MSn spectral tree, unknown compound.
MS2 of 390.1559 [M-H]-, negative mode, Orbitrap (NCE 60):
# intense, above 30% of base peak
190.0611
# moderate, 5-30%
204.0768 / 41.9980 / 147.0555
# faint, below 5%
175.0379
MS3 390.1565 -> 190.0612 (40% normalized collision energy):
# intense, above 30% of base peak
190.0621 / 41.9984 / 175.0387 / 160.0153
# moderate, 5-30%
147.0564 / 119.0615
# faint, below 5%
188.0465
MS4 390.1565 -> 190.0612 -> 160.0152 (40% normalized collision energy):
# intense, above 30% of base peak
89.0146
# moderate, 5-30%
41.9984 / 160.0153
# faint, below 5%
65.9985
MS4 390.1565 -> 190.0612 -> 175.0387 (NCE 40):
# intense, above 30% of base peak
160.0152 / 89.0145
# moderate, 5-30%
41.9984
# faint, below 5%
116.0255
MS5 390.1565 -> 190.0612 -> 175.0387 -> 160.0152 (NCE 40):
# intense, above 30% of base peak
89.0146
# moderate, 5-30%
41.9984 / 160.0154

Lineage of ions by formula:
C21H20N5O3- -(C12H12N2O)-> C9H8N3O2- -(C2H6)-> C7H2N3O2-
C21H20N5O3- -(C12H12N2O)-> C9H8N3O2- -(CH3)-> C8H5N3O2- -(CH3)-> C7H2N3O2-
Based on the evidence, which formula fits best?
C21H21N5O3
What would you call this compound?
N-[2-(1H-INDOL-3-YL)ETHYL]-1,3,7-TRIMETHYL-2,4-DIOXO-1H,2H,3H,4H-PYRIDO[2,3-D]PYRIMIDINE-5-CARBOXAMIDE
Tentative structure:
Cc1cc(C(=O)NCCc2c[nH]c3ccccc23)c2c(=O)n(C)c(=O)n(C)c2n1
